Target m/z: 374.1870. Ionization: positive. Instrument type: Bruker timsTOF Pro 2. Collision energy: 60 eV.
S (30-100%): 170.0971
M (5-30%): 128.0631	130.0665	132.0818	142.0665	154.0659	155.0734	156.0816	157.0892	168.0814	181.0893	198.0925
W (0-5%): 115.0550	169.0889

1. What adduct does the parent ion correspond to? [M+H]+
2. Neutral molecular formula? C23H23N3O2
3. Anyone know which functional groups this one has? amide, benzene ring, pyridine
4. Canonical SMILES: Cc1nc2ccccc2c(C)c1CC(=O)N1Cc2ccccc2CC1C(N)=O
